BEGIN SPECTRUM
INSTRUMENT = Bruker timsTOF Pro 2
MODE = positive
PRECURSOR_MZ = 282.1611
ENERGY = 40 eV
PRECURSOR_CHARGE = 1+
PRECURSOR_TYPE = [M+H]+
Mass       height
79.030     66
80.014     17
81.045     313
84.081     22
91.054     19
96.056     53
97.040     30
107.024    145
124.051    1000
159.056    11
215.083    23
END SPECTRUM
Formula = C17H19N3O
Rdbe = 10
Smiles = O=C(NC1(Cc2ccccc2)CCCC1)c1ccnnc1
